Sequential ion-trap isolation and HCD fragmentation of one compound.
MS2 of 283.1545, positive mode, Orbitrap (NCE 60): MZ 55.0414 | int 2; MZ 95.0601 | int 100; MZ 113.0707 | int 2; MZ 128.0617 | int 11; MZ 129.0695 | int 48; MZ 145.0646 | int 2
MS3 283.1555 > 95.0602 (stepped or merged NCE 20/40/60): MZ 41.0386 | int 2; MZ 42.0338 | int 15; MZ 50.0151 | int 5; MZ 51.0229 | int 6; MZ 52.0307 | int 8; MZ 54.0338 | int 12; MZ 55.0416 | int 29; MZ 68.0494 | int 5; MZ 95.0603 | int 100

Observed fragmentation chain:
C16H19N4O+ -(C11H12N2O)-> C5H7N2+
Question: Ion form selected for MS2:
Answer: [M+H]+
Question: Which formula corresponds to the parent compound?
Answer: C16H18N4O
Question: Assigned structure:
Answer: Cn1ccc(CNC(=O)N2C3CCC2c2ccccc23)n1
